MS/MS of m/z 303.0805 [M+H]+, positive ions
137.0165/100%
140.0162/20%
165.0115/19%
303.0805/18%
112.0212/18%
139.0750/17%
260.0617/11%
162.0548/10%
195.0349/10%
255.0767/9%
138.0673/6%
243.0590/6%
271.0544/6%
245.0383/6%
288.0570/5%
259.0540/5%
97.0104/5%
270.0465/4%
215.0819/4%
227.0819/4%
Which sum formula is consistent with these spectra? C15H14N2O3S
Assign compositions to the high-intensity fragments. 165.0115 C7H5N2OS+; 139.0750 C8H11O2+; 137.0165 C6H5N2S+
Putative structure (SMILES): COc1ccc(Nc2nc(-c3ccoc3)cs2)c(OC)c1
MS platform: Orbitrap ID-X
Which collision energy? NCE 45%
